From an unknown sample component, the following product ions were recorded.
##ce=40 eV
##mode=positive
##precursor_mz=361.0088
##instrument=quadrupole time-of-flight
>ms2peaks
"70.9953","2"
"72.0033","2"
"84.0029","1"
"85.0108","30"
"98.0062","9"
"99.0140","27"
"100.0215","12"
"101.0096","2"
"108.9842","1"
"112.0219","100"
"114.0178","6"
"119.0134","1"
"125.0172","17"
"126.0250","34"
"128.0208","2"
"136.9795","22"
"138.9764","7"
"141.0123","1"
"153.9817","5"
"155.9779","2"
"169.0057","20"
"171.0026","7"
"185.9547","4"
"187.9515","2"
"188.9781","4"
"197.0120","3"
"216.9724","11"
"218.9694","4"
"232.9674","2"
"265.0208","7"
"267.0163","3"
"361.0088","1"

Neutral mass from [M+H]+: 361.0088 - 1.0073 = 360.0015 Da.
Mass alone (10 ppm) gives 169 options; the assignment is C13H13ClN2O4S2, error +2.8 ppm, RDBE 8.
Given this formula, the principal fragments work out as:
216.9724 C8H6ClO3S+, loss of C5H8N2OS
169.0057 C8H6ClO2+, loss of C5H8N2O2S2
136.9795 C7H2ClO+, loss of C6H12N2O3S2
126.0250 C5H6N2S+, loss of C8H8ClO4S
125.0172 C5H5N2S+, loss of C8H9ClO4S
112.0219 C5H6NS+, loss of C8H8ClNO4S
100.0215 C4H6NS+, loss of C9H8ClNO4S
99.0140 C4H5NS+, loss of C9H9ClNO4S
98.0062 C4H4NS+, loss of C9H10ClNO4S
What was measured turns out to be COC(=O)c1ccc(S(=O)(=O)NCCc2cscn2)cc1Cl, i.e. C13H13ClN2O4S2.
